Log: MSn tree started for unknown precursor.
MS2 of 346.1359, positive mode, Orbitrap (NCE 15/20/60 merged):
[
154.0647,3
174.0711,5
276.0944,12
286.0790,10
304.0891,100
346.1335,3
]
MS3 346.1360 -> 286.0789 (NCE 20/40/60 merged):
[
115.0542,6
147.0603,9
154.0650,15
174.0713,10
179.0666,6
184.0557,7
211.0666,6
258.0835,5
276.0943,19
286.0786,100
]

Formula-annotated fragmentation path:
C18H18F2N3O2+ -(C3H8O)-> C15H10F2N3O+
- Name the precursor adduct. [M+H]+
- Molecular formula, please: C18H17F2N3O2
- What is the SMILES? Cc1ccc(-c2cc(C(F)F)n3ncc(C(=O)OC(C)C)c3n2)cc1
